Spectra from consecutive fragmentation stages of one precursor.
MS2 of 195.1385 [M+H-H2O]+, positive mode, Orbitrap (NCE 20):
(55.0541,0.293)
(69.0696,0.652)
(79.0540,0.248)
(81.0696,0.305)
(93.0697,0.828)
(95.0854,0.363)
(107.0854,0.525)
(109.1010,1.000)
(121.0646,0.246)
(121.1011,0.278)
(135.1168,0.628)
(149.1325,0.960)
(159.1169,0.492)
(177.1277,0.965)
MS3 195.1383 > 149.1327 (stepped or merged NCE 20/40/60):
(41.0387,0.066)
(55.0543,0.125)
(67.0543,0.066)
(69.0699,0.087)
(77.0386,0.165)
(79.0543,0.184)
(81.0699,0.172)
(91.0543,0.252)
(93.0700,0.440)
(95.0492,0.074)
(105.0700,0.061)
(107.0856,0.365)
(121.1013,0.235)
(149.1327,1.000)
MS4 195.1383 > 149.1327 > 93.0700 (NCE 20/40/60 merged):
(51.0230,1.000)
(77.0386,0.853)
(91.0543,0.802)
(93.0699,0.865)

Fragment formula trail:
C12H19O2+ -(CH2O2)-> C11H17+ -(C4H8)-> C7H9+
Q: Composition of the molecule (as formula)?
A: C12H20O3
Q: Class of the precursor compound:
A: Organoheterocyclic compounds > Dihydrofurans > Furanones
Q: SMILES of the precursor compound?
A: CC(C)(O)CCCCCC1C=CC(=O)O1
Q: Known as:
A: 5-(6-Methyl-6-hydroxyheptyl)furan-2(5H)-one
Q: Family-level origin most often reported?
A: Streptomycetaceae
